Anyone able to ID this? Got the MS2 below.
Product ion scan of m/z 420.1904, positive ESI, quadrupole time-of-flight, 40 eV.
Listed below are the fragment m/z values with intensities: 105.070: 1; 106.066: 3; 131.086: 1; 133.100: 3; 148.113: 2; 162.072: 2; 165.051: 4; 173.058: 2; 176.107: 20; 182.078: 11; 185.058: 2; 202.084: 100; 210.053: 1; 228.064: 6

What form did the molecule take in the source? [M+H]+
Give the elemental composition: C22H24F3N3O2
Which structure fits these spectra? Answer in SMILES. CC(C)C(=O)Nc1cccc(CNC(=O)N2CCc3cccc(C(F)(F)F)c3C2)c1
